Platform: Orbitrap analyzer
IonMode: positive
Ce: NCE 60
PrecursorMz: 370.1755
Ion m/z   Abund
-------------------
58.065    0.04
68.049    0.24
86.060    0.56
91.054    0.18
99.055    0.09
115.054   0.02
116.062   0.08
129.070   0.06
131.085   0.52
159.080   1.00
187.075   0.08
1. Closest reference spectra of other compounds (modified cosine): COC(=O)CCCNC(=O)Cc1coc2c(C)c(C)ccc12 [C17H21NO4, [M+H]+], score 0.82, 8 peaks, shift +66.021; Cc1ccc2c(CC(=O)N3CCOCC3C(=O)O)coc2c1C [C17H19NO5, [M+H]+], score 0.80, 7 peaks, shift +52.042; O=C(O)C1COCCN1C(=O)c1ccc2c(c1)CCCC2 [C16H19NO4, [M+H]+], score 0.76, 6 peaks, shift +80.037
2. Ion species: [M+H]+
3. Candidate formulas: C20H23N3O4 (-1.7 ppm), C13H25F6N3S (+2.4 ppm), C13H29ClN5O3P (-3.9 ppm); 34 CHNOPSFCl formulas within 5 ppm
4. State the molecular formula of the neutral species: C20H23N3O4
5. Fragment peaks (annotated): 159.080 C11H11O+, 131.085 C10H11+, 86.060 C4H8NO+
6. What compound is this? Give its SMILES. CCc1nnc(C2CC(O)CN2C(=O)Cc2coc3cc(C)c(C)cc23)o1
